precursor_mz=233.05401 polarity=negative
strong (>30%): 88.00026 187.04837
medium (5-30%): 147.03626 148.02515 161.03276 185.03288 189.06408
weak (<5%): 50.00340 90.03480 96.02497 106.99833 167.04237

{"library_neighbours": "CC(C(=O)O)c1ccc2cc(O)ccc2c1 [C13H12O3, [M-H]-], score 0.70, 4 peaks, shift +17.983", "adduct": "[M-H]-", "candidate_formulas": "C9H9F3N2O2 (-1.4 ppm), C7H14N4OS2 (+1.6 ppm), C10H13F2O2P (-3.6 ppm); 7 CHNOPSFCl formulas within 5 ppm", "formula": "C9H9F3N2O2", "groups": "carboxylic acid, imidazole, trifluoromethyl", "smiles": "FC(F)(F)c1nc2n(c1C(=O)O)CCCC2", "instrument": "Orbitrap ID-X, MSn scans merged into one pseudo-MS2", "collision_energy": "NCE 15/20/40/60 merged"}
